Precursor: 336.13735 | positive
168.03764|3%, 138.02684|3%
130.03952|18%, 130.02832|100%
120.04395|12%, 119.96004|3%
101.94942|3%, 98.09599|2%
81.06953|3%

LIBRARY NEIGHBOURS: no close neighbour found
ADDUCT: [M+H]+
FORMULA: C16H21N3O3S
FRAGMENTS: 120.04395 C7H6NO+, 81.06953 C6H9+
SMILES: CCS(=O)(=O)N(C)C1CCN(C(=O)c2cccc(C#N)c2)CC1
INSTRUMENT: Orbitrap ID-X
COLLISION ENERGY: 60% (normalized)
